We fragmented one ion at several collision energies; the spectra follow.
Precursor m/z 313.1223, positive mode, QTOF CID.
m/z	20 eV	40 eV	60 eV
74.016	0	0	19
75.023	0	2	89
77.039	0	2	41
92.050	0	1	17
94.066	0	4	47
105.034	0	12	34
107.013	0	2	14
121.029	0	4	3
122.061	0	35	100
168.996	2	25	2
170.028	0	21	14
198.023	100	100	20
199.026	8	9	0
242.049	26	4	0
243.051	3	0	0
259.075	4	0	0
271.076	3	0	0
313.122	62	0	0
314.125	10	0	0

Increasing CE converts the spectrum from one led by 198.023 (C8H8NO3S+) to one led by 122.061 (C7H8NO+).
Adduct: [M+H]+
Fragments: 242.049 C10H12NO4S+; 198.023 C8H8NO3S+; 170.028 C7H8NO2S+; 168.996 C7H5O3S+; 122.061 C7H8NO+; 107.013 C6H3O2+; 105.034 C7H5O+; 94.066 C6H8N+
Formula: C14H20N2O4S
Smiles: CCC1CN(C(=O)c2cccc(S(=O)(=O)NC)c2)CCO1
Name: 3-(2-ethylmorpholine-4-carbonyl)-N-methylbenzene-1-sulfonamide
